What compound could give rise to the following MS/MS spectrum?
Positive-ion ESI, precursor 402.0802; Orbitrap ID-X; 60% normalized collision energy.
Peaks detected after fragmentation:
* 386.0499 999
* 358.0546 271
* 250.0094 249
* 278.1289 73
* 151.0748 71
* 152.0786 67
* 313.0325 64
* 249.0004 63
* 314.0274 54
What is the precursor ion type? [M+H]+
Can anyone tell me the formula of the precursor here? C19H21BrN3O2+
Peak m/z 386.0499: C18H17BrN3O2+
What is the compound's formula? C19H20BrN3O2
Which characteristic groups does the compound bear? methoxy, aniline nitrogen, benzene ring, pyridine, aryl bromide
Elucidated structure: c1(N)c(Br)cc(C)c2nc(C)cc(Nc3ccc(OC)c(OC)c3)c12
